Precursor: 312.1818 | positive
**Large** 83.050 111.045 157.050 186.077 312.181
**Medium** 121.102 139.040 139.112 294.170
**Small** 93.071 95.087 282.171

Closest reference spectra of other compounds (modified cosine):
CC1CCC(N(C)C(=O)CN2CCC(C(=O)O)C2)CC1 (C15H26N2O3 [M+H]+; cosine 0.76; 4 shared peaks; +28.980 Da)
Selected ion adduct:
[M+H]+
Neutral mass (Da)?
311.1733
Formula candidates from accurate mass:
C9H23ClFN9 (-1.2 ppm), C14H30FNOS2 (-2.4 ppm), C16H25NO5 (+4.0 ppm), C15H26N3O2P (-5.6 ppm); 20 CHNOPSFCl formulas within 10 ppm
Suggest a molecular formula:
C16H25NO5
Major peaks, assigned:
294.170 C16H24NO4+, 186.077 C8H12NO4+, 157.050 C7H9O4+, 139.112 C9H15O+, 139.040 C7H7O3+, 121.102 C9H13+, 111.045 C6H7O2+, 83.050 C5H7O+
What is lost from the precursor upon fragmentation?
H2O (water) to 294.170
Which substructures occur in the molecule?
amide, alcohol
Which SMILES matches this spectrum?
CC1(CNC(=O)C2=CC(O)C(O)C(O)C2)CCOC1C1CC1
Can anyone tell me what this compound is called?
(3R,4S,5R)-N-[(2-cyclopropyl-3-methyloxolan-3-yl)methyl]-3,4,5-trihydroxycyclohex-1-ene-1-carboxamide
Instrument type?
Bruker timsTOF Pro 2
Which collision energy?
20/40/60 eV combined
Collision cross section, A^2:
176.0
